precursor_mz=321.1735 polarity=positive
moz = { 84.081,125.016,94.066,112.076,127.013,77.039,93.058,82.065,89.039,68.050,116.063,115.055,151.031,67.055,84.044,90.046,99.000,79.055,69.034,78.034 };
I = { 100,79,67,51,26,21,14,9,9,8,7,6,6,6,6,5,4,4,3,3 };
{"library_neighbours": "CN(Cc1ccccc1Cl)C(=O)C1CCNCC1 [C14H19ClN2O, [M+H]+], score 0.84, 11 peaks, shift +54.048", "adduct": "[M+H]+", "neutral_mass": "320.1655", "candidate_formulas": "C11H24F4N4S (+1.4 ppm), C18H25ClN2O (+2.1 ppm), C16H30ClO2P (-3.0 ppm), C11H19F3N8 (-7.0 ppm); 29 CHNOPSFCl formulas within 10 ppm", "formula": "C18H25ClN2O", "diagnostic_ions": "125.016 = chlorobenzyl; 84.081 = tetrahydropyridinium (piperidine type); 77.039 = phenyl", "rdbe": "7", "smiles": "c1ccc(Cl)cc1C1(CNC(=O)C2CCNCC2)CCCC1", "instrument": "Bruker timsTOF Pro 2", "collision_energy": "60 eV", "ccs": "177.0"}
